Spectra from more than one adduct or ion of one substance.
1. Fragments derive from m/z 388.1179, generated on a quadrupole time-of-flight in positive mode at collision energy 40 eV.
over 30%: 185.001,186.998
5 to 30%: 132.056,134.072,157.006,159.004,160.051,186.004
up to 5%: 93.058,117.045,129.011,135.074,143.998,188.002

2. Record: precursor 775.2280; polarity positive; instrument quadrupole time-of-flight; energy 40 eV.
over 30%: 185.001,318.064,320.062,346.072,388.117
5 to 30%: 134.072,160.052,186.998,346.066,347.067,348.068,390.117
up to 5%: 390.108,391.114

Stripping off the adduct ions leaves 387.1106 from 388.1179 as [M+H]+, 387.1104 from 775.2280 as [2M+H]+.
Suggest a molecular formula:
C18H18ClN5O3
Q: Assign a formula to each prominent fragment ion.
from the [M+H]+ precursor, 185.001 C8H6ClO3+, 157.006 C7H6ClO2+, 129.011 C6H6ClO+, 93.058 C6H7N+
What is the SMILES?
COc1cc(C(=O)Nc2cccc(-n3cnnn3)c2)cc(Cl)c1OC(C)C
